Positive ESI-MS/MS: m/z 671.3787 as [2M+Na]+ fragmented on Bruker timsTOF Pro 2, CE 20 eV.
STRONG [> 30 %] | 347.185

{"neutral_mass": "324.1950", "formula": "C19H24N4O", "fragments": "347.185 C19H24N4NaO+"}
